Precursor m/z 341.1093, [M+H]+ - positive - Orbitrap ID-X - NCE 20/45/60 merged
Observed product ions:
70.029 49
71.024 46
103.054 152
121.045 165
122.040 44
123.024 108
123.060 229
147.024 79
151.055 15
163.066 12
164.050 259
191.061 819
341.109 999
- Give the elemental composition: C19H14F2N2O2
- Give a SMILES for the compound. CC(C(=O)c1ccc(F)cc1)n1cnc(-c2ccc(F)cc2)cc1=O
